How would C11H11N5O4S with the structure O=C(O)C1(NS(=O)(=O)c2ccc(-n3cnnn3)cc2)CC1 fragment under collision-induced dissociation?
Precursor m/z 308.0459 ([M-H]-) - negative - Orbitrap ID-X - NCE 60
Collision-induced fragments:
41.014 3
63.962 15 O2S-
79.957 11 O3S-
80.965 9
90.034 2
115.030 2
116.038 15
117.045 100
119.025 3
132.032 7
